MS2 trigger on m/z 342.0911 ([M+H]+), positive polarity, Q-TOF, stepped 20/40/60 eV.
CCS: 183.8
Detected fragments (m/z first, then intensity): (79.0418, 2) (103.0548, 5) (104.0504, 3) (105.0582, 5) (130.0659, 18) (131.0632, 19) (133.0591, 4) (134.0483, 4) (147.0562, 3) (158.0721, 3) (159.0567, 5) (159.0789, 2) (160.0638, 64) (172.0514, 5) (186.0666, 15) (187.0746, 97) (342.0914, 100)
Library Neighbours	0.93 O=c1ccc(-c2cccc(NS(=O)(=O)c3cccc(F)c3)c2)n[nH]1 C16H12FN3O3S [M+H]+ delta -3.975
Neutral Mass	341.0834
Candidate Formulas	C17H15N3O3S (+1.2 ppm), C14H19ClF3NOS (+3.0 ppm), C10H19ClF3NO6 (-4.3 ppm), C11H18Cl2FN5O2 (+4.9 ppm), C17H12FN3O4 (+7.7 ppm); 83 CHNOPSFCl formulas within 10 ppm
Formula	C17H15N3O3S
Fragments	186.0666 C10H8N3O+
Smiles	Cc1cccc(S(=O)(=O)Nc2cccc(-c3ccc(=O)[nH]n3)c2)c1
